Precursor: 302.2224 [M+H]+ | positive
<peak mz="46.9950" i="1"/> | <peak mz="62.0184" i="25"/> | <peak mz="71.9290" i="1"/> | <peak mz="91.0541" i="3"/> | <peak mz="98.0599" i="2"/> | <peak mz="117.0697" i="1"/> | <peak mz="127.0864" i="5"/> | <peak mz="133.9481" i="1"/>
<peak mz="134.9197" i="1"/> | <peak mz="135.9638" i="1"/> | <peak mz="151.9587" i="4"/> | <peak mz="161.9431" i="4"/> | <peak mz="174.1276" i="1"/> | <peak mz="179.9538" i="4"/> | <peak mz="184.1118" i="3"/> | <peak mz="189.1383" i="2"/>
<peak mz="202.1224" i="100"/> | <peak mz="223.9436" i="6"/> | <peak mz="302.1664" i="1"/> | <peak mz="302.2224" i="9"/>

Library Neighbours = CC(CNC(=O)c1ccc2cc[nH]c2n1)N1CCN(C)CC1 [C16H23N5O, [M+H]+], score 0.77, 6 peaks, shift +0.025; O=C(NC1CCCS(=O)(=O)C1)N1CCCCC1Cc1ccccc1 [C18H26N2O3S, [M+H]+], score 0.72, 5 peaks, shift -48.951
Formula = C18H27N3O
Fragments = 202.1224 C13H16NO+, 184.1118 C13H14N+, 127.0864 C6H11N2O+
Diagnostic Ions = 91.0541 = benzyl/tropylium
Groups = tertiary amine, urea, benzene ring, piperazine
Smiles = CN1CCN(C(=O)N2CCCCC(c3ccccc3)C2)CC1
Instrument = Orbitrap ID-X
Collision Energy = NCE 30%
